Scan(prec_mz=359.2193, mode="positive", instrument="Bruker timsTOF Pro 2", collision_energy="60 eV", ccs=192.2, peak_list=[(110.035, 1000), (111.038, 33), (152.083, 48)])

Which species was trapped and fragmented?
[M+H]+
Uncharged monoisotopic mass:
358.2117
What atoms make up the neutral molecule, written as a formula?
C18H26N6O2
Anyone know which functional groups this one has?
amide; pyrrolidine; pyrazole
What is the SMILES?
n1(C(C)C)ncc(C(=O)N2CCC3CCC32c2nnc(C(C)C)o2)c1N
